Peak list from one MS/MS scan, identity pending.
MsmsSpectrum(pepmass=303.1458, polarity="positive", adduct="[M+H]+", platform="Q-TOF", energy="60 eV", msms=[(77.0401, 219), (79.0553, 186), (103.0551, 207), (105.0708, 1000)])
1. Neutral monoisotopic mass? 302.1379
2. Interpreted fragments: 105.0708 C8H9+, 103.0551 C8H7+, 79.0553 C6H7+, 77.0401 C6H5+
3. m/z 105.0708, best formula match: C8H9+
4. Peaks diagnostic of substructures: 77.0401 = phenyl
5. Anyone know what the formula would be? C15H18N4O3
6. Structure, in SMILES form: CC(C(=O)NC(C)(C)c1noc(C(N)=O)n1)c1ccccc1
7. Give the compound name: 3-[2-(2-phenylpropanamido)propan-2-yl]-1,2,4-oxadiazole-5-carboxamide
